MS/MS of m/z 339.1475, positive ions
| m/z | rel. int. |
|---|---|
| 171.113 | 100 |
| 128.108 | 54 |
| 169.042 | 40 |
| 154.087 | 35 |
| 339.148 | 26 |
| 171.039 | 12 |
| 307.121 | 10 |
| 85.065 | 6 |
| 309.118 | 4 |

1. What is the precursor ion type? [M+H]+
2. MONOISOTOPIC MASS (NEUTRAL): 338.1397
3. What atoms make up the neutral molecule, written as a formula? C17H23ClN2O3
4. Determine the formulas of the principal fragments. 171.113 C8H15N2O2+; 169.042 C9H10ClO+; 128.108 C7H14NO+
5. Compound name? (4aR,7aS)-N-[1-(4-chlorophenyl)-2-methoxyethyl]-octahydrocyclopenta[b][1,4]oxazine-4-carboxamide
6. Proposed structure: Clc1ccc(C(COC)NC(=O)N2CCOC3CCCC32)cc1
7. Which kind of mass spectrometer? Bruker timsTOF Pro 2
8. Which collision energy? 20 eV
9. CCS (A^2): 182.2
